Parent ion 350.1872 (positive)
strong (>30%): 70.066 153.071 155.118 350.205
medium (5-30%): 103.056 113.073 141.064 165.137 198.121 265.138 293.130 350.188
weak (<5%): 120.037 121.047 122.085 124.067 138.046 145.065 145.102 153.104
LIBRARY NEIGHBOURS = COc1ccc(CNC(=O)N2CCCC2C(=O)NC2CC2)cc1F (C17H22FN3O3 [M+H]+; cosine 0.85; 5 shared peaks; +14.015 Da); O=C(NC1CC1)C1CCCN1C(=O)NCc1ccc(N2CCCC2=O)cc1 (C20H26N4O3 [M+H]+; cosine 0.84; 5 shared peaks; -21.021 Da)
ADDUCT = [M+H]+
CANDIDATE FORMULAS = C18H24FN3O3 (-0.7 ppm), C19H28NO3P (-2.2 ppm), C10H25F2N5O6 (+7.5 ppm); 38 CHNOPSFCl formulas within 10 ppm
FORMULA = C18H24FN3O3
SMILES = COc1cccc(F)c1C(C)NC(=O)N1CCCC1C(=O)NC1CC1
INSTRUMENT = Bruker timsTOF Pro 2
COLLISION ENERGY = 20/40/60 eV combined
CCS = 187.3
